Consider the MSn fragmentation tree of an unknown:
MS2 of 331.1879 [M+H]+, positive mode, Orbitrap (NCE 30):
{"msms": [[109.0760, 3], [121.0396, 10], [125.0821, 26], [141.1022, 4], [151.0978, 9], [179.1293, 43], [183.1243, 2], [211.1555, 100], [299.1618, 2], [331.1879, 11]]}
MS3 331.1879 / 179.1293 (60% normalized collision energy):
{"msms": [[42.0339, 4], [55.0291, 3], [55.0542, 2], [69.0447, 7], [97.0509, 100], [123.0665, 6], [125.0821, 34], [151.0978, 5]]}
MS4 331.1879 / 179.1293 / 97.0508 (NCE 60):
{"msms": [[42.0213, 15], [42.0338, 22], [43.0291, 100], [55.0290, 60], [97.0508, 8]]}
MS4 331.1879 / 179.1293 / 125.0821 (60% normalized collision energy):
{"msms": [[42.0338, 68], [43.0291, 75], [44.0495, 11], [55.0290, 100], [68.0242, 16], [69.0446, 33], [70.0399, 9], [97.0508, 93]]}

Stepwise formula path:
C16H23N6O2+, minus C7H8N2O2 gives C9H15N4+, minus C4H6 gives C5H9N4+
FORMULA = C16H22N6O2
SMILES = CCn1c(C(=O)Nc2ccccn2)nnc1N1CCC(OC)CC1
